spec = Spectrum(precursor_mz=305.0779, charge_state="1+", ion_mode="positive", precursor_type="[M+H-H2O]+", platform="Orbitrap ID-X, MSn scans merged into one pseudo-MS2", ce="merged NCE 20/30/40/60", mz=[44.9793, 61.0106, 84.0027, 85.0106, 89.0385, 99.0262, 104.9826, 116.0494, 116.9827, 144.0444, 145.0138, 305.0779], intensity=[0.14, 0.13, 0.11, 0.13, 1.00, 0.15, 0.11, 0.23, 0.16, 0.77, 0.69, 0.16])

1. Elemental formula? C15H18N2O2S2
2. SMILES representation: O=C(NCC1(O)CSCCSC1)c1cc2ccccc2[nH]1
